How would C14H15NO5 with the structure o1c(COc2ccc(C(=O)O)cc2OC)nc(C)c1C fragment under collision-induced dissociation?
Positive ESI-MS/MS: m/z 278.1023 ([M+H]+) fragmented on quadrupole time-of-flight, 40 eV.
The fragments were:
{110.0610, 999},{111.0685, 624},{69.0338, 94},{68.0497, 64},{82.0650, 38}
Collision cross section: 162.5
